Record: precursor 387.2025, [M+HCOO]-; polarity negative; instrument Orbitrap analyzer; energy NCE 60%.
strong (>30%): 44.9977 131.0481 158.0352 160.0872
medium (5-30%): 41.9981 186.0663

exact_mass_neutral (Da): 342.2056
Formula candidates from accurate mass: C12H23FN10O (+0.8 ppm), C11H30N6O4S (-1.8 ppm), C19H34OS2 (-2.4 ppm), C9H24F2N10O2 (-2.6 ppm), C19H26N4O2 (-3.7 ppm); 20 CHNOPSFCl formulas within 5 ppm
Suggest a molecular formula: C19H26N4O2
Give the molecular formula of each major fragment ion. 160.0872 C9H10N3-, 158.0352 C8H4N3O-, 131.0481 C7H5N3-
Compute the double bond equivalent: 9
Identify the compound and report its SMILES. CCn1ncc2ccc(NC(=O)N3CCCC3C3CCOCC3)cc21
